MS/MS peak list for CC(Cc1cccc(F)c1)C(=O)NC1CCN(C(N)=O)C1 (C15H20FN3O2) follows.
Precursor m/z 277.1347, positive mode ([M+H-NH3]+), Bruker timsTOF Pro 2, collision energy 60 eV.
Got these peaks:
(109.0451 100) (C7H6F+)
(83.0296 15)
(167.0819 4) (C8H11N2O2+)
(98.0595 2) (C5H8NO+)
Ion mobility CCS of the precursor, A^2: 157.1
